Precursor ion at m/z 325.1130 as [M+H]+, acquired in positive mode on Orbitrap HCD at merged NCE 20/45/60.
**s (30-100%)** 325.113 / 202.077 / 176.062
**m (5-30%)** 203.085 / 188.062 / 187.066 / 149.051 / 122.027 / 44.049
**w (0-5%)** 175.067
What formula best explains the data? C14H17FN4O2S
Resolved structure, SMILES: c12ccc(F)cc1ncnc2N1CC(CN(C)S(C)(=O)=O)C1
Common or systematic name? N-{[1-(7-fluoroquinazolin-4-yl)azetidin-3-yl]methyl}-N-methylmethanesulfonamide
